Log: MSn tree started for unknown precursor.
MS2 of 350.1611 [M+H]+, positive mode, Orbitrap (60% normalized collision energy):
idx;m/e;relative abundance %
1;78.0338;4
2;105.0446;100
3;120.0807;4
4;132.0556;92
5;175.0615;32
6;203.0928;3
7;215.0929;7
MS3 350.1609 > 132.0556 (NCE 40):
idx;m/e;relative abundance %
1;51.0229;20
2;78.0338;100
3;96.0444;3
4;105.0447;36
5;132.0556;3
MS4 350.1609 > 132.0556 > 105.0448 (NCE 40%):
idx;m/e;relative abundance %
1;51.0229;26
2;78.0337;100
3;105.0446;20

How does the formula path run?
C19H20N5O2+ -(C12H14N2O2)-> C7H6N3+ -(CHN)-> C6H5N2+
Question: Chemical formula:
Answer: C19H19N5O2
Question: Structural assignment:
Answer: Cc1ccccc1NC(=O)Cn1nc(-c2cccnc2)n(C2CC2)c1=O
